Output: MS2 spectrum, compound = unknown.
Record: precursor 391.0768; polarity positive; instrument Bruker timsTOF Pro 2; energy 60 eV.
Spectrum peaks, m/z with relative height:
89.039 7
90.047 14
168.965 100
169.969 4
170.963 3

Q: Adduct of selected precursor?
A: [M+H]+
Q: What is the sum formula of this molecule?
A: C17H19BrN4O2
Q: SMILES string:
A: O=C(O)c1ccc(NC2CCN(Cc3ccc(Br)cc3)CC2)nn1
